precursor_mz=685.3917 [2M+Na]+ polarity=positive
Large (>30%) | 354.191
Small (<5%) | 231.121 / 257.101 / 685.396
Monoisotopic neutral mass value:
331.2008
Formula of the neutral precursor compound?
C17H25N5O2
List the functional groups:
urea; piperidine
Tentative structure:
Cn1ccnc(N2CCCC(NC(=O)NC3C=CCCC3)C2)c1=O
Instrument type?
Bruker timsTOF Pro 2
Which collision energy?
20/40/60 eV combined
Collision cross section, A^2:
259.1
